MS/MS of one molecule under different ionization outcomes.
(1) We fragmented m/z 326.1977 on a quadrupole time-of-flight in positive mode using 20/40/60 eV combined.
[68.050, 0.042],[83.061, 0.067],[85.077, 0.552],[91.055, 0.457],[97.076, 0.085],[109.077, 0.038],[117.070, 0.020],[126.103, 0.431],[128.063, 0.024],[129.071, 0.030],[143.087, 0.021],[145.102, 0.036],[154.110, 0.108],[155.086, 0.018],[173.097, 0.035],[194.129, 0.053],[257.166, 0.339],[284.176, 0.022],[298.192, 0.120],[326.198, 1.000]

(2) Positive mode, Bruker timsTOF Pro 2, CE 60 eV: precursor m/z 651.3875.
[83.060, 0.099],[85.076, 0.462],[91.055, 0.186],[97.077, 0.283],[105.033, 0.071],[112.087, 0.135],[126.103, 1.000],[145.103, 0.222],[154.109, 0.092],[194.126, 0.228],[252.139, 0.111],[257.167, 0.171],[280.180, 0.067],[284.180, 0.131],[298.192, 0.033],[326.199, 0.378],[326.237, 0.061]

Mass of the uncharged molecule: 325.1904 from 326.1977 as [M+H]+, 325.1901 from 651.3875 as [2M+H]+.
Suggest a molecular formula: C18H23N5O. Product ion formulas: from the [2M+H]+ precursor, 326.199 C18H24N5O+, 145.103 C11H13+, 97.077 C5H9N2+, 91.055 C7H7+, 85.076 C4H9N2+. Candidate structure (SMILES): NC1CN(C(=O)CC2CC(c3ccccc3)C2)CC1n1ccnn1. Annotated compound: 1-[(3R,4S)-3-amino-4-(1H-1,2,3-triazol-1-yl)pyrrolidin-1-yl]-2-(3-phenylcyclobutyl)ethan-1-one.
